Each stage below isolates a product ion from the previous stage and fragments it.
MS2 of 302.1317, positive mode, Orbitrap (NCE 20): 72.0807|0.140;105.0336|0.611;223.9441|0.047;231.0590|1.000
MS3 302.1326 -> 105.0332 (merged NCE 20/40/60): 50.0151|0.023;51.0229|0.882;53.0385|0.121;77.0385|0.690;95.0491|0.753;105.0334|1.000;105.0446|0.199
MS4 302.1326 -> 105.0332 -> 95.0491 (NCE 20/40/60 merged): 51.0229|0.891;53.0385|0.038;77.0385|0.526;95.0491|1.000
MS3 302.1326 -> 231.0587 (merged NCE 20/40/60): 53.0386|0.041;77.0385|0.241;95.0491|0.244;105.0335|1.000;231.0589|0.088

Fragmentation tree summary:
C16H20N3OS+ -(C9H15N3S)-> C7H5O+
C16H20N3OS+ -(C4H9N)-> C12H11N2OS+
1. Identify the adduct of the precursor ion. [M+H]+
2. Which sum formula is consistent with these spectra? C16H19N3OS
3. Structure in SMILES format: Cc1nc(NC(=O)c2ccccc2)sc1CN1CCCC1
